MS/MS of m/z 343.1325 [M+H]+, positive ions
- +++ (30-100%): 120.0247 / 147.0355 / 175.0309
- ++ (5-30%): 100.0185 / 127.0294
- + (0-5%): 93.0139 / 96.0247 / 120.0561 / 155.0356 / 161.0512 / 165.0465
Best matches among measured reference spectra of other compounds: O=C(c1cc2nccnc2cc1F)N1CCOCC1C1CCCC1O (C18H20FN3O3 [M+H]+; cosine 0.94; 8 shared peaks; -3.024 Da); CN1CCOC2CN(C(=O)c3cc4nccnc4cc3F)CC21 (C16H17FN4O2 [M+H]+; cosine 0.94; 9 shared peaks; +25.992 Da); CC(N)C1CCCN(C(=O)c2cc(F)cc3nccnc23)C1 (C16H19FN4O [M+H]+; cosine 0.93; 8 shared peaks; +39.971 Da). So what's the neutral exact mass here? 342.1241. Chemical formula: C16H15FN6O2. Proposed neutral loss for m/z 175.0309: C7H12N4O. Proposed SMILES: COC1CC(c2ncn[nH]2)N(C(=O)c2cc3nccnc3cc2F)C1. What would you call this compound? 6-fluoro-7-[(2S,4R)-4-methoxy-2-(1H-1,2,4-triazol-5-yl)pyrrolidine-1-carbonyl]quinoxaline. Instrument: Bruker timsTOF Pro 2. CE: 60 eV. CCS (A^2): 179.0.
